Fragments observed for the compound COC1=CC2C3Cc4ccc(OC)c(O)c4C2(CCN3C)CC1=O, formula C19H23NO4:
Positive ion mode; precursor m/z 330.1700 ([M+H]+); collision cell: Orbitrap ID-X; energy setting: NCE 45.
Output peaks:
intense, > 30 %: [44.0494 [C2H6N+] 58.0650 [C3H8N+] 181.0646 [C13H9O+] 207.0439 209.0595 [C14H9O2+] 223.0752 [C15H11O2+] 239.0700 [C15H11O3+]]
moderate, 5–30 %: [330.1695 [C19H24NO4+]]
